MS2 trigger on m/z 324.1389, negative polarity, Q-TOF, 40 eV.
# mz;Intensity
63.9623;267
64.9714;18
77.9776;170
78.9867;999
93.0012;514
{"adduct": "[M-H]-", "neutral_mass": "325.1460", "precursor_ion": "C15H22N3O3S-", "fragments": "93.0012 C2H5O2S-; 78.9867 CH3O2S-; 77.9776 CH2O2S-; 63.9623 O2S-", "formula": "C15H23N3O3S", "rdbe": "6", "groups": "amide, sulfone, pyridine, piperidine", "smiles": "CC1CCN(c2ccc(C(=O)NCCS(C)(=O)=O)cn2)CC1", "name": "N-(2-methanesulfonylethyl)-6-(4-methylpiperidin-1-yl)pyridine-3-carboxamide"}
